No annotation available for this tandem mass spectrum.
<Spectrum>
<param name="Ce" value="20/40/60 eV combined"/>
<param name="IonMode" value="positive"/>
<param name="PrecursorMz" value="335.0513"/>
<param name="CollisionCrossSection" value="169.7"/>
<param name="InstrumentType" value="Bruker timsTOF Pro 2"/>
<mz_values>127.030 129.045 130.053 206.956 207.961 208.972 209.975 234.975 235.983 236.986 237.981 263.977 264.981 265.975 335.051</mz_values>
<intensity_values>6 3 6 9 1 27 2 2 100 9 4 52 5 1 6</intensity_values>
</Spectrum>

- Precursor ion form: [M+H]+
- Formula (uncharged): C14H15BrN4O
- Report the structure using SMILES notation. O=C(CNc1ncc(Br)c2cccnc12)NCC1CC1
